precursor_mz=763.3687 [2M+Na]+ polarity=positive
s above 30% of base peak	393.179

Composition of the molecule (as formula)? C21H26N2O4. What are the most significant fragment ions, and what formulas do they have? 393.179 C21H26N2NaO4+. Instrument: Bruker timsTOF Pro 2. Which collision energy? 20 eV. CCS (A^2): 278.2.
